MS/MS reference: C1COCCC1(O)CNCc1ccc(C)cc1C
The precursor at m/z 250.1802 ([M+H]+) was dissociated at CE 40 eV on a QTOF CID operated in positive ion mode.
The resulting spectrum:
large [above 30% of base peak] at m/z 119.0860.
medium [5-30%] at m/z 91.0547 117.0703.
small [below 5%] at m/z 77.0392 103.0548 104.0621.
